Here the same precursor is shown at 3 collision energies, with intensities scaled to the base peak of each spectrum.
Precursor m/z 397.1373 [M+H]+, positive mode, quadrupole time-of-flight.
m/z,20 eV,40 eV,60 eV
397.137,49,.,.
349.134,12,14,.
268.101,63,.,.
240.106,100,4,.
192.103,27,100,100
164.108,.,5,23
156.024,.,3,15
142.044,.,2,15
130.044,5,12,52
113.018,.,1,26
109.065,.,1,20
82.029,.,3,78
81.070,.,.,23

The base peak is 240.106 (C12H18NO2S+) when the collision energy is low and 192.103 (C11H14NO2+) when it is high.
fragments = 349.134 C16H21N4O3S+, 268.101 C13H18NO3S+, 240.106 C12H18NO2S+, 192.103 C11H14NO2+, 164.108 C10H14NO+, 156.024 C5H6N3OS+, 142.044 C5H8N3S+, 130.044 C4H8N3S+
formula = C17H24N4O3S2
smiles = CCc1nnc(NC(=O)C(CCSC)N2C(=O)C3CCCCC3C2=O)s1
